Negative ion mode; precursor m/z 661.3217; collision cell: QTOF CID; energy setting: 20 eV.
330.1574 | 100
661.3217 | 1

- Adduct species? [2M-H]-
- neutral_monoisotopic_mass: 331.1644
- Which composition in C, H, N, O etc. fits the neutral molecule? C16H21N5O3
- Assign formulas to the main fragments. 330.1574 C16H20N5O3-
